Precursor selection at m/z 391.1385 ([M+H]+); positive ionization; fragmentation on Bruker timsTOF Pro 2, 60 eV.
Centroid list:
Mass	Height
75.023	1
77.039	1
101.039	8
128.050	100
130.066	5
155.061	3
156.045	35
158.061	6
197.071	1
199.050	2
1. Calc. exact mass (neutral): 390.1304
2. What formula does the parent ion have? C19H18F3N4O2+
3. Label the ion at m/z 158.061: C10H8NO+
4. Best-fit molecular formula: C19H17F3N4O2
5. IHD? 12
6. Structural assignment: O=C(c1cnc2ccccc2c1)N1CCCCC1c1nnc(CC(F)(F)F)o1
